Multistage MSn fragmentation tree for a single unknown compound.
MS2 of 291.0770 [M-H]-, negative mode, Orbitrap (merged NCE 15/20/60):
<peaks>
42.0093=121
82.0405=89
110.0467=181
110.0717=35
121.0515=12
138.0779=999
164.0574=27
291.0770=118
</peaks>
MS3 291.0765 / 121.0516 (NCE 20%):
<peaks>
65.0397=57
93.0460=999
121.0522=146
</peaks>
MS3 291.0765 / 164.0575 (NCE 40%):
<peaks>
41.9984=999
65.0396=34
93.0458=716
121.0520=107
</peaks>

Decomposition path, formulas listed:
C12H12ClN6O-, minus C7H7ClN2O gives C5H5N4-
C12H12ClN6O-, minus C6H6ClN gives C6H6N5O-
Composition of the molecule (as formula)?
C12H13ClN6O
Proposed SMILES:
O=C(Nc1cccc(Cl)c1)NC1(c2nn[nH]n2)CCC1
